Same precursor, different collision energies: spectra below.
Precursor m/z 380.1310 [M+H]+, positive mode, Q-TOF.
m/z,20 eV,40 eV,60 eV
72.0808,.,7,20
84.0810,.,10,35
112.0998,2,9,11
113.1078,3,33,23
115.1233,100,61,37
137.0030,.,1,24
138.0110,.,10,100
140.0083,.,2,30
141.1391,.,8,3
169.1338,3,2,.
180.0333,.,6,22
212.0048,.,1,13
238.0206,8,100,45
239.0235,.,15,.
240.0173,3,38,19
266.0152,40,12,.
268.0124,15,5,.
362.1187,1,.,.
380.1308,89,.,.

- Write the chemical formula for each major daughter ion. 266.0152 C11H9ClN3OS+, 238.0206 C10H9ClN3S+, 212.0048 C8H7ClN3S+, 115.1233 C6H15N2+, 113.1078 C6H13N2+, 112.0998 C6H12N2+, 84.0810 C5H10N+, 72.0808 C4H10N+
- Molecular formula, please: C17H22ClN5OS
- Resolved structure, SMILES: CCN1CCN(C(=O)C(C)Sc2nnc(-c3ccc(Cl)cc3)[nH]2)CC1
